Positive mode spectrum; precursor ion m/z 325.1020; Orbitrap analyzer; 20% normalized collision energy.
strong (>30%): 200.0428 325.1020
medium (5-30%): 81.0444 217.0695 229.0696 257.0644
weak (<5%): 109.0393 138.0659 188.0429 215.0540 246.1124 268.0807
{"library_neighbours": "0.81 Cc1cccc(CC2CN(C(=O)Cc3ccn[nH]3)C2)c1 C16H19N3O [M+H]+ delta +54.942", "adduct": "[M+H]+", "candidate_formulas": "C13H11F3N6O (+0.2 ppm), C15H14F6O (-0.5 ppm), C13H19F3N2S2 (+1.7 ppm); 38 CHNOPSFCl formulas within 5 ppm", "formula": "C13H11F3N6O", "fragments": "257.0644 C10H8F3N4O+; 229.0696 C9H8F3N4+; 217.0695 C8H8F3N4+; 200.0428 C8H5F3N3+; 81.0444 C4H5N2+", "groups": "amide; pyridine; imidazole; trifluoromethyl", "smiles": "O=C(Cn1ccnc1)NCc1nnc2cc(C(F)(F)F)ccn12"}
